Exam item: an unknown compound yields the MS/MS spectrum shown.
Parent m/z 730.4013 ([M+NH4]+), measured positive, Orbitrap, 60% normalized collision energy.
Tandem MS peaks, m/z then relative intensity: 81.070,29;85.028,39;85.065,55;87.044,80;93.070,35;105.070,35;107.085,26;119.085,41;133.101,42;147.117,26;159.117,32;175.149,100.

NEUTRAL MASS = 712.3670
FRAGMENTS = 175.149 C13H19+, 133.101 C10H13+, 119.085 C9H11+, 87.044 C4H7O2+, 85.065 C5H9O+
FORMULA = C36H56O14
CLASS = Lipids and lipid-like molecules > Steroids and steroid derivatives > Steroid lactones
NP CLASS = Terpenoids; Steroids; Cardenolides
SMILES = COC1C(O)C(OC2CC(O)C3(C)C(CCC4C3CCC3(C)C(C5=CC(=O)OC5)CCC43O)C2)OC(C)C1OC1OC(CO)C(O)C(O)C1O
NAME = Acobioside a
